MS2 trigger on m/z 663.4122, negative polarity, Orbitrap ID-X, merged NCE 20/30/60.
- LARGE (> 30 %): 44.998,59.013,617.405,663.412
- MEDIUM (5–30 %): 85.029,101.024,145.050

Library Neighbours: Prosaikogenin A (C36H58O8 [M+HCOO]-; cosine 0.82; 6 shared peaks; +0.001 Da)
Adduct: [M+HCOO]-
Formula: C36H58O8
Diagnostic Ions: 59.013 = acetate or sugar cross-ring ion
Class: Lipids and lipid-like molecules / Prenol lipids
Np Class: Terpenoids; Triterpenoids; Oleanane triterpenoids
Groups: alcohol, glycoside
Smiles: O(C1OC(C)C(O)C(O)C1O)C1CCC2(C)C(CCC3(C)C2C=CC24OCC5(CCC(C)(C)CC52)C(O)CC34C)C1(C)CO
